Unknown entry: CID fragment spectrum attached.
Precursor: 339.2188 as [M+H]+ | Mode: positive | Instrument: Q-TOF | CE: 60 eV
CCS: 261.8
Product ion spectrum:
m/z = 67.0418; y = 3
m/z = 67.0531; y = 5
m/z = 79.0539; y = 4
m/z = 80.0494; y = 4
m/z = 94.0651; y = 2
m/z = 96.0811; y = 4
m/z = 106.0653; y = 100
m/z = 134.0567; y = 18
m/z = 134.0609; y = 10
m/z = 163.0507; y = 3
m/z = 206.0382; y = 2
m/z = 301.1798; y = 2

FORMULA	C20H26N4O
GROUPS	amide; secondary amine; benzene ring; pyrrolidine; imidazole
SMILES	c1cccc(CCn2cnc3c2CCN(C(=O)C2CCNC2C)C3)c1
